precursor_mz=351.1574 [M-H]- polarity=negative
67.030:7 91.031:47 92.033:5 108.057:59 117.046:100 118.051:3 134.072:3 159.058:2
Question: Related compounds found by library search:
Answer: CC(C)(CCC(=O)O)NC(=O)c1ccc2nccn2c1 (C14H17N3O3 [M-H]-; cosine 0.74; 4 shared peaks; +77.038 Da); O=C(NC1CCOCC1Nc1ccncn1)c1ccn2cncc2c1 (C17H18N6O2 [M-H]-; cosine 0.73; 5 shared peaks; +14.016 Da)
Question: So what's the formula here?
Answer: C18H20N6O2
Question: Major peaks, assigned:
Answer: 117.046 C7H5N2-; 108.057 C5H6N3-; 91.031 C5H3N2-
Question: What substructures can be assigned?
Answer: amide, pyridine, imidazole, pyrimidine
Question: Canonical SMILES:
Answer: Cc1nccc(NC2COCCC2NC(=O)c2ccn3cncc3c2)n1
Question: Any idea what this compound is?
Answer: N-[(3S,4S)-3-[(2-methylpyrimidin-4-yl)amino]oxan-4-yl]imidazo[1,5-a]pyridine-7-carboxamide
Question: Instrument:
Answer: Bruker timsTOF Pro 2
Question: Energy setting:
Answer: 60 eV
Question: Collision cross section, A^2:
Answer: 190.9
